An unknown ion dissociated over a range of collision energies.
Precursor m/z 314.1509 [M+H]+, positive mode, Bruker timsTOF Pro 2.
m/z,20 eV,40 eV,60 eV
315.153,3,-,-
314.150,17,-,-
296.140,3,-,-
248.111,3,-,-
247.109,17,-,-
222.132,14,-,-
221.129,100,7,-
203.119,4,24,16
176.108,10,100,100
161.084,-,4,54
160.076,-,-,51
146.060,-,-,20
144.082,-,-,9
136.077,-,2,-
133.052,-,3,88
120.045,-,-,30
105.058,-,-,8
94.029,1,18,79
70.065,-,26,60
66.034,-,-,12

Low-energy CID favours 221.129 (C12H17N2O2+), whereas high-energy CID favours 176.108 (C11H14NO+).
{"formula": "C17H19N3O3", "name": "N-[1-(2-methoxyphenyl)-2-oxopiperidin-3-yl]-1H-pyrrole-2-carboxamide", "smiles": "COc1ccccc1N1CCCC(NC(=O)c2ccc[nH]2)C1=O"}
